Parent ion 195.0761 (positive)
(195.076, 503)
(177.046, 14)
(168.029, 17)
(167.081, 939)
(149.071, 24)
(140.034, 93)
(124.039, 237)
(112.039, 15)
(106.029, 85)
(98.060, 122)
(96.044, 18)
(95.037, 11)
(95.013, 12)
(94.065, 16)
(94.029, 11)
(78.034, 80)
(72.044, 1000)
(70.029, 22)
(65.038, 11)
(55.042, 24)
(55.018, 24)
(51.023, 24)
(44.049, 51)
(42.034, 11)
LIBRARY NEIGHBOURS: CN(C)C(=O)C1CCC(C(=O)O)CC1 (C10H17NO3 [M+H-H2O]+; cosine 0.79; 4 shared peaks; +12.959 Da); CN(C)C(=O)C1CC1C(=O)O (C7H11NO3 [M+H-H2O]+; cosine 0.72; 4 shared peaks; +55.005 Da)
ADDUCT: [M+H]+
FORMULA: C9H10N2O3
FRAGMENTS: 167.081 C8H11N2O2+, 124.039 C6H6NO2+, 106.029 C6H4NO+, 78.034 C5H4N+, 72.044 C3H6NO+, 44.049 C2H6N+
SMILES: CN(C)C(=O)c1ccc(C(=O)O)nc1
INSTRUMENT: Orbitrap ID-X, MSn scans merged into one pseudo-MS2
COLLISION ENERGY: stepped or merged NCE 20/30/40/60
